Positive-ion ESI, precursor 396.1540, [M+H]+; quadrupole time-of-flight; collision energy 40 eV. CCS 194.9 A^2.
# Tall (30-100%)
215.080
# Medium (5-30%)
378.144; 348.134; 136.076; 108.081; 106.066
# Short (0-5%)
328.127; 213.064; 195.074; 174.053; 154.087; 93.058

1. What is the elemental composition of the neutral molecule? C19H20F3N3O3
2. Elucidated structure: COc1ccc(NC(=O)C2CCc3nc(C)nc(C(F)(F)F)c3C2)cc1CO
